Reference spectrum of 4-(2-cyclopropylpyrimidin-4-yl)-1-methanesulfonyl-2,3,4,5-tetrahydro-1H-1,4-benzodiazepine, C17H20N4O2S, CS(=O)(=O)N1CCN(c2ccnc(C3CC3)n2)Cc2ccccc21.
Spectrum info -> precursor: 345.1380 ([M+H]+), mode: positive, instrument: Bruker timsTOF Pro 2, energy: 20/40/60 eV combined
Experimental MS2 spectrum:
345.1388, 1.000 = C17H21N4O2S+;
266.1521, 0.105 = C16H18N4+;
265.1451, 0.087 = C16H17N4+;
251.1297, 0.181 = C15H15N4+;
238.1340, 0.106 = C15H16N3+;
224.1192, 0.039 = C14H14N3+;
148.0877, 0.784 = C8H10N3+;
136.0876, 0.186 = C7H10N3+;
131.0730, 0.111 = C9H9N+;
130.0657, 0.094 = C9H8N+;
119.0612, 0.122 = C7H7N2+;
81.0450, 0.041 = C4H5N2+
